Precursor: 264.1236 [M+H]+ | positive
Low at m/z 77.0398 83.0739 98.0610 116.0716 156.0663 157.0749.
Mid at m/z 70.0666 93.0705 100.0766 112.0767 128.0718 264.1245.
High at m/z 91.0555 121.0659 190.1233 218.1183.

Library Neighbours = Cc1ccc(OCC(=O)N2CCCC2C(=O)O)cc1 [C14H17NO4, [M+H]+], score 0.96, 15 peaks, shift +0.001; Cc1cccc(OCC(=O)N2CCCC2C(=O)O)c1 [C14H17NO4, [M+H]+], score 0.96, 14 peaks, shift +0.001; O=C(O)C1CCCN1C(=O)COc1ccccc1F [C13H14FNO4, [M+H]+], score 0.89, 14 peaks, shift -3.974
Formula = C14H17NO4
Precursor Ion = C14H18NO4+
Fragments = 218.1183 C13H16NO2+; 190.1233 C12H16NO+; 128.0718 C6H10NO2+; 121.0659 C8H9O+; 91.0555 C7H7+
Groups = carboxylic acid, amide, benzene ring, pyrrolidine
Smiles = Cc1ccccc1OCC(=O)N1CCCC1C(=O)O
Instrument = Bruker timsTOF Pro 2
Collision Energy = stepped 20/40/60 eV
Ccs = 161.6
